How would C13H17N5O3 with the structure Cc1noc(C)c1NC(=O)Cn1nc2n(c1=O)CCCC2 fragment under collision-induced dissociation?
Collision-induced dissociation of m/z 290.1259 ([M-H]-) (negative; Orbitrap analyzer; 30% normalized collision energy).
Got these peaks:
m/z & Abundance & label \\
41.9981 & 393 & CNO- \\
70.0293 & 85 &  \\
83.0245 & 256 &  \\
98.0242 & 119 &  \\
111.0559 & 875 & C5H7N2O- \\
123.0194 & 64 & C5H3N2O2- \\
125.0351 & 220 & C5H5N2O2- \\
138.0429 & 1000 &  \\
138.0667 & 513 & C6H8N3O- \\
179.0931 & 132 & C8H11N4O- \\
180.0774 & 55 & C8H10N3O2- \\
193.0488 & 52 &  \\
